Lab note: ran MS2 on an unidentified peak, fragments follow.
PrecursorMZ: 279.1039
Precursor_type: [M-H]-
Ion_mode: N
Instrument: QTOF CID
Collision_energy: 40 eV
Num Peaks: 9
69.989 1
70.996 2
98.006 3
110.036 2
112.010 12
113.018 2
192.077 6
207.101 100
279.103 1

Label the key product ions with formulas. 112.010 C4H4N2S-
Fragment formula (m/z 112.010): C4H4N2S-
Best-fit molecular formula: C11H16N6OS
What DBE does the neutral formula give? 7
Top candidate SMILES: Cc1csc(NC(=O)N(C)Cc2nnc(C)n2C)n1
